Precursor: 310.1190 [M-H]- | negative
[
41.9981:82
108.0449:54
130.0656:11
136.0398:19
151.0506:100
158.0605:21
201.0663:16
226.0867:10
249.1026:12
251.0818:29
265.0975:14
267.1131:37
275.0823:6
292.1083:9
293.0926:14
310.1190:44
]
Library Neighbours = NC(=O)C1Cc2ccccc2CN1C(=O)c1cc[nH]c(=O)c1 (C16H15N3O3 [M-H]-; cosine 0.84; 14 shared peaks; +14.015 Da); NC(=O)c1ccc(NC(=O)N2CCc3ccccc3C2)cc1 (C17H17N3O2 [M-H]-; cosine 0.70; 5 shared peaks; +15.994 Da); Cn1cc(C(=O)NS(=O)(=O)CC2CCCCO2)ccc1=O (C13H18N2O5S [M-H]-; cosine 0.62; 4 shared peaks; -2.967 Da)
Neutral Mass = 311.1270
Formula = C17H17N3O3
Fragments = 151.0506 C7H7N2O2-, 108.0449 C6H6NO-, 41.9981 CNO-
Groups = amide; benzene ring; pyridine
Smiles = Cc1cc(C(=O)N2Cc3ccccc3CC2C(N)=O)cc(=O)[nH]1
Instrument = Orbitrap ID-X
Collision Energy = 30% (normalized)
